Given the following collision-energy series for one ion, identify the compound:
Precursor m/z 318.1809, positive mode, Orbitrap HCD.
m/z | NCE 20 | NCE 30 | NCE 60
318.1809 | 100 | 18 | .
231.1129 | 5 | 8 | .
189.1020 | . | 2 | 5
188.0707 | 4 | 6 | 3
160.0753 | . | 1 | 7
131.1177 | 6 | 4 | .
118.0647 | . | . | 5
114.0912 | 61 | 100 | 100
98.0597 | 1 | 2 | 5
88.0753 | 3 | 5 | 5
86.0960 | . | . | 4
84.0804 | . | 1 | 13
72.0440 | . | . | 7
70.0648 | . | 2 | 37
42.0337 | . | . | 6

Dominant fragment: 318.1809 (C17H24N3O3+) at low energy, 114.0912 (C6H12NO+) at high energy.
ADDUCT	[M+H]+
FRAGMENTS	114.0912 C6H12NO+; 84.0804 C5H10N+; 70.0648 C4H8N+
FORMULA	C17H23N3O3
SMILES	O=C1C(NCCN2CCOCC2)CC(=O)N1c1ccc(C)cc1
